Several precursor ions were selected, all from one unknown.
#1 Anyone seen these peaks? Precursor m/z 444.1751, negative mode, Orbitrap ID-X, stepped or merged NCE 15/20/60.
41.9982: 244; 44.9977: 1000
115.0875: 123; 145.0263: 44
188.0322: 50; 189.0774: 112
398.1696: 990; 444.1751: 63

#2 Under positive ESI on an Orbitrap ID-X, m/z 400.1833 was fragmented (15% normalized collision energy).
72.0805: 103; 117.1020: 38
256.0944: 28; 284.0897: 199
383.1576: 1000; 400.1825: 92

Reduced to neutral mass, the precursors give 399.1769 from 444.1751 as [M+HCOO]-, 399.1760 from 400.1833 as [M+H]+.
Q: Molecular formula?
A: C19H24F3N3O3
Q: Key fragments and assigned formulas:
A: from the [M+HCOO]- precursor, 398.1696 C19H23F3N3O3-, 115.0875 C5H11N2O-, 41.9982 CNO-
Q: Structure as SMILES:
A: CC(C)N(CC(N)=O)C(=O)C1CCN(C(=O)c2ccc(C(F)(F)F)cc2)CC1
